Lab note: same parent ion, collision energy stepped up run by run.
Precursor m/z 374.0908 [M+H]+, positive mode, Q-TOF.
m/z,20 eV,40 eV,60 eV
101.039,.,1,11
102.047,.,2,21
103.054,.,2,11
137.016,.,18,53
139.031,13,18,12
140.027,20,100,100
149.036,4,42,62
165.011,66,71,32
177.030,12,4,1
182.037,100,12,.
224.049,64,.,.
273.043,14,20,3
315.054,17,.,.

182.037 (C9H9ClNO+) is most intense at low collision energy but is overtaken by 140.027 (C7H7ClN+) at high collision energy.
Fragments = 315.054 C16H12ClN2O3+, 182.037 C9H9ClNO+, 177.030 C8H5N2O3+, 165.011 C9H6ClO+, 140.027 C7H7ClN+, 139.031 C8H8Cl+, 137.016 C8H6Cl+, 103.054 C8H7+
Formula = C18H16ClN3O4
Smiles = C(C)(=O)NC(CC(=O)Nc1ccc2oc(=O)[nH]c2c1)c1ccc(Cl)cc1
